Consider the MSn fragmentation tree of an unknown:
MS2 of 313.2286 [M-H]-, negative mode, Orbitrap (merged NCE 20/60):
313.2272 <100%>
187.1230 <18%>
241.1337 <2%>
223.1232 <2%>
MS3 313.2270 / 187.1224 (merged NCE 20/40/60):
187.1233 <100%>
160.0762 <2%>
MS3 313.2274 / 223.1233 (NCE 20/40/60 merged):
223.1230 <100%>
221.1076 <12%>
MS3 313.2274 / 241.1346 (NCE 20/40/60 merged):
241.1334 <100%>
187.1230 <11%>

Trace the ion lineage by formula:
C20H29N2O-, minus C5H14O gives C15H15N2-
C20H29N2O-, minus C5H12 gives C15H17N2O-
Formula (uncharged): C20H30N2O
What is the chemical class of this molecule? Organonitrogen compounds / N-arylamides
Annotation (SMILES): CCCC(CCC)C(=O)Nc1c2c(nc3c1CCC3)CCCC2
Identify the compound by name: N-{1H,2H,3H,5H,6H,7H,8H-CYCLOPENTA[B]QUINOLIN-9-YL}-2-PROPYLPENTANAMIDE
